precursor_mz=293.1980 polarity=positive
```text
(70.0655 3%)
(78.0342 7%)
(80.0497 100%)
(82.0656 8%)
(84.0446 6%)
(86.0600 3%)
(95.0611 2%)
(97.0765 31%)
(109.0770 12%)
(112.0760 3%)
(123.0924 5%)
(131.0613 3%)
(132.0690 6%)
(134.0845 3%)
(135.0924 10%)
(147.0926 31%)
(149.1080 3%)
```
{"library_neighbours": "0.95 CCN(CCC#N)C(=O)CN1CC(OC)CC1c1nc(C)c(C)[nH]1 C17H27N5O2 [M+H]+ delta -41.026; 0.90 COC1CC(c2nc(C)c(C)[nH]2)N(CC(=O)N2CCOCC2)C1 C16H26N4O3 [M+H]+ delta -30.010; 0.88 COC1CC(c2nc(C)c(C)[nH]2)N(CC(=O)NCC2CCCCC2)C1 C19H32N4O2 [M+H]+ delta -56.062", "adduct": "[M+H]+", "formula": "C15H24N4O2", "smiles": "COC1CC(c2nc(C)c(C)[nH]2)N(CC(=O)NC2CC2)C1", "instrument": "Bruker timsTOF Pro 2", "collision_energy": "60 eV", "ccs": "170.1"}
